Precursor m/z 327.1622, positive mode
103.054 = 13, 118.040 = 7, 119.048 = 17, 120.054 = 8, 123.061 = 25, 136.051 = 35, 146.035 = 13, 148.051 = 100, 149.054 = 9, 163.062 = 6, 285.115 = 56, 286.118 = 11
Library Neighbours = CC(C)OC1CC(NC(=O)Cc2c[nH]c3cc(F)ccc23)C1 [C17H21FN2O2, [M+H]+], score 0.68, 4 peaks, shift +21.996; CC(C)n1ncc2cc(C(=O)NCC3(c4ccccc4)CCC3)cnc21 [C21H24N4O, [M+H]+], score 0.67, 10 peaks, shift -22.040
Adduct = [M+H]+
Formula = C18H19FN4O
Neutral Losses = C3H6 (propene) to 285.115
Smiles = CC(C)n1ncc2cc(C(=O)NCCc3ccc(F)cc3)cnc21
Instrument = Bruker timsTOF Pro 2
Collision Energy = 40 eV
Ccs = 181.2
